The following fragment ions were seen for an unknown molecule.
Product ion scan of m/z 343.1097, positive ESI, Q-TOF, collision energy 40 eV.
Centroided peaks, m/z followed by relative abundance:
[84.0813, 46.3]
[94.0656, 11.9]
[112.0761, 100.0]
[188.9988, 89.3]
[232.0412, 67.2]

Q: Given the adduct [M+H]+, what is the neutral mass? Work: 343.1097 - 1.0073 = 342.1024 Da.
Elemental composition C15H20Cl2N4O (+2.9 ppm, RDBE 7), picked from 90 formulas within 10 ppm.
The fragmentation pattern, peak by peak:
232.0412 C9H12Cl2N3+, loss of C6H9NO
188.9988 C7H7Cl2N2+, loss of C8H14N2O
112.0761 C6H10NO+, loss of C9H11Cl2N3
94.0656 C6H8N+, loss of C9H13Cl2N3O
84.0813 C5H10N+, loss of C10H11Cl2N3O; tetrahydropyridinium (piperidine type)
Pieces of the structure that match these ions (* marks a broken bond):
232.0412 *N1CCN(c2ncc(Cl)cc2Cl)CC1
112.0761 *C(=O)C1CCNCC1
84.0813 *C1CCNCC1
The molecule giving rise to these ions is c1(Cl)cc(Cl)cnc1N1CCN(C(=O)C2CCNCC2)CC1 (C15H20Cl2N4O).
